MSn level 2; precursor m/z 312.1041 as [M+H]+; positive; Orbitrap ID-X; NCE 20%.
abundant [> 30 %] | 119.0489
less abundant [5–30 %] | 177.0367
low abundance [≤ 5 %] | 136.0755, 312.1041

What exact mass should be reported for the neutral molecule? 311.0980. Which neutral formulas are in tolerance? C9H16F2N5O3P (+3.0 ppm), C18H17NO2S (-3.8 ppm), C14H13N7S (+4.9 ppm); 27 CHNOPSFCl formulas within 5 ppm. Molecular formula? C18H17NO2S. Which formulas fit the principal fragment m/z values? 177.0367 C10H9OS+; 119.0489 C8H7O+. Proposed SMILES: Cc1ccccc1C(=O)NCCc1ccc(-c2ccoc2)s1.
